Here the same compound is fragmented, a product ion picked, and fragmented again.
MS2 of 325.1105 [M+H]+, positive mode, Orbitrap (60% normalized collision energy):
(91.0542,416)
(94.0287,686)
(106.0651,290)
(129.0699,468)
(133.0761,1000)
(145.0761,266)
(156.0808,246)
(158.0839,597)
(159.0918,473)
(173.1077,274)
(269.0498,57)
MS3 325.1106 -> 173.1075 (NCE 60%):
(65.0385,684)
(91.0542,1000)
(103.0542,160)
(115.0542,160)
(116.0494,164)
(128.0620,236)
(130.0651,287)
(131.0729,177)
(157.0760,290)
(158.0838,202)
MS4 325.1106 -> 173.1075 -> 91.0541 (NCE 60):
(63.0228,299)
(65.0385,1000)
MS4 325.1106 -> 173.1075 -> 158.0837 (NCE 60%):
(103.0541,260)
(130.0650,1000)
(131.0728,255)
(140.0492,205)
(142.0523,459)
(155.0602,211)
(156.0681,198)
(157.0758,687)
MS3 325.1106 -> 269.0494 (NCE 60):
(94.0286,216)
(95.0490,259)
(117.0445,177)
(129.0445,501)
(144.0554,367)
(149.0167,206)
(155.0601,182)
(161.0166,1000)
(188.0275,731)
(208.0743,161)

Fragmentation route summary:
C17H17N4OS+ -(C4H8)-> C13H9N4OS+
What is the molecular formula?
C17H16N4OS
Proposed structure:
CC(C)(C)c1ccc(-c2nn3c(-c4ccco4)nnc3s2)cc1
